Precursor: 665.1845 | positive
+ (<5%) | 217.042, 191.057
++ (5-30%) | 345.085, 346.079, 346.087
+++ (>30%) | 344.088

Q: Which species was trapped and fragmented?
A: [2M+Na]+
Q: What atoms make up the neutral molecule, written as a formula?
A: C15H19N3OS2
Q: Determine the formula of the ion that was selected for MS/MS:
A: C30H38N6NaO2S4+
Q: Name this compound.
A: 3-[cyclopropyl(4-methyl-1,3-thiazol-2-yl)methyl]-1-[(3-methylthiophen-2-yl)methyl]urea
Q: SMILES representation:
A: Cc1csc(C(NC(=O)NCc2sccc2C)C2CC2)n1
Q: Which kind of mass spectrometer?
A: Bruker timsTOF Pro 2
Q: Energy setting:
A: 20/40/60 eV combined
Q: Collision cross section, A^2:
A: 250.0
